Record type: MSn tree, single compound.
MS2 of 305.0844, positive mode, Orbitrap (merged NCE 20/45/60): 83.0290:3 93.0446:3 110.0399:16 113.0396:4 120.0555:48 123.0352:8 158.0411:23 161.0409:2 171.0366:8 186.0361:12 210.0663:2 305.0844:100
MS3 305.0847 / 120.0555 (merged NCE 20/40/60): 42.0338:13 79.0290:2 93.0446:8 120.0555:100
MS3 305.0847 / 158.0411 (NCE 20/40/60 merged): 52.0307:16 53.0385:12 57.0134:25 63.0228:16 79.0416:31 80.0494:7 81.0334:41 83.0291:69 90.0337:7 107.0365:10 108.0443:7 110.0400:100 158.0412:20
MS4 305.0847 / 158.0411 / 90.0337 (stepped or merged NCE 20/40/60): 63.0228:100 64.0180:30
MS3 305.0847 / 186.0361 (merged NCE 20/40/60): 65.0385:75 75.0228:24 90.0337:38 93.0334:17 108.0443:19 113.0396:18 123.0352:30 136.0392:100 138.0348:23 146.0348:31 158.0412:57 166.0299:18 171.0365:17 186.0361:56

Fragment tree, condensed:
C14H11F2N4O2+, minus C8H5F2NO2 gives C6H6N3+
C14H11F2N4O2+, minus C7H5N3O gives C7H6F2NO+, minus CH2F2O gives C6H4N+
C14H11F2N4O2+, minus C6H5N3 gives C8H6F2NO2+
Adduct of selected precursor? [M+H]+. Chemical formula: C14H10F2N4O2. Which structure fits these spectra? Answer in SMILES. O=C(Nc1cccc(OC(F)F)c1)c1ccc2nccn2n1.
